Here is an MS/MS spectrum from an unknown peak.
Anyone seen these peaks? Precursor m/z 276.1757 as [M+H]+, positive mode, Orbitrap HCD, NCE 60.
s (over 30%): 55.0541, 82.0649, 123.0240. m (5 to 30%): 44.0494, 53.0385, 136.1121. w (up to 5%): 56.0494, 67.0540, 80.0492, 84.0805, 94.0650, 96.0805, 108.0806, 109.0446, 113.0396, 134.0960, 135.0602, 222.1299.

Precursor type [M+H]+; M(neutral) = 276.1757 - 1.0073 = 275.1684 Da.
Considering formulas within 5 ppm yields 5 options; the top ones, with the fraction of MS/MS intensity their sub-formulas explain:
C17H22FNO -0.4 ppm, 100%
C7H20F3N7O +1.0 ppm, 8%
C20H21N +3.7 ppm, 81%
C12H22F5N +4.3 ppm, 4%
C14H23F2NO2 -4.6 ppm, 81%
Peak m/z 123.0240 is consistent with C7H4FO+, a subformula of C17H22FNO but not of C20H21N.
C17H22FNO was retained as the molecular formula: -0.4 ppm, RDBE 7, best fragment agreement.
Key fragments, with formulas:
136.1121 C9H14N+, loss of C8H9FO
123.0240 C7H4FO+, loss of C10H19N
82.0649 C5H8N+, loss of C12H15FO
55.0541 C4H7+, loss of C13H16FNO
44.0494 C2H6N+, loss of C15H17FO
Putative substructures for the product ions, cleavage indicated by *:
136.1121 *C1CCN(CC2CC2)CC1
123.0240 *C(=O)c1ccc(F)cc1
55.0541 *CC1CC1
Answer: C17H22FNO, O=C(CC1CCN(CC2CC2)CC1)c1ccc(F)cc1
